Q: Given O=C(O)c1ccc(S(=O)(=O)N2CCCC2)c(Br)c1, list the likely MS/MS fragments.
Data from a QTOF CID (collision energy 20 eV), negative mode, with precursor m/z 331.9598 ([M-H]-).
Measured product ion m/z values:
78.919:0.02 / 154.950:0.08 / 218.912:1.00 / 287.970:0.07 / 331.959:0.15
